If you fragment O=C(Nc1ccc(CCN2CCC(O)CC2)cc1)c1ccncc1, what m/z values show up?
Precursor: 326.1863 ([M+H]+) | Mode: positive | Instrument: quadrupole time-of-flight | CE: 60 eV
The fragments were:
peaks <- data.frame(moz = c(78.034, 106.029, 121.065, 103.054, 77.038, 91.054, 93.070, 105.045, 96.044, 197.107),
  int = c(100, 75, 23, 17, 16, 11, 9, 4, 4, 3))
Ion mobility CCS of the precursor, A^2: 178.7
